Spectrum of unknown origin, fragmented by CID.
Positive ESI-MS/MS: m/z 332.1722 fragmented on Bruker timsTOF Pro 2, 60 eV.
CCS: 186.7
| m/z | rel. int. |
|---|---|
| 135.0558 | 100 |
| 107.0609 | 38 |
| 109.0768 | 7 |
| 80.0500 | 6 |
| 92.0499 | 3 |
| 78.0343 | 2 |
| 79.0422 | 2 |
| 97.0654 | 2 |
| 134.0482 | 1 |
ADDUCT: [M+H]+
FORMULA: C16H21N5O3
NAME: 1-[(3-methyl-1,2,4-oxadiazol-5-yl)(oxan-4-yl)methyl]-3-(4-methylpyridin-3-yl)urea
SMILES: Cc1noc(C(NC(=O)Nc2cnccc2C)C2CCOCC2)n1
